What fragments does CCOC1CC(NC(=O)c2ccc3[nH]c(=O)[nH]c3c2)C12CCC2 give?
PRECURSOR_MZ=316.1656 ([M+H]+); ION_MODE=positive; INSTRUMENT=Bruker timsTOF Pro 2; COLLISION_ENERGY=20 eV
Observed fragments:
strong (>30%): 161.035 [C8H5N2O2+] 316.166 [C17H22N3O3+] 93.070 [C7H9+]
medium (5-30%): 111.081 [C7H11O+] 91.055 [C7H7+] 139.112 [C9H15O+] 178.061 [C8H8N3O2+] 83.086 [C6H11+] 77.039 [C6H5+]
weak (<5%): 95.086 [C7H11+] 85.066 [C5H9O+] 67.055 [C5H7+] 110.097 [C7H12N+]
Ion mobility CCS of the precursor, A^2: 184.5
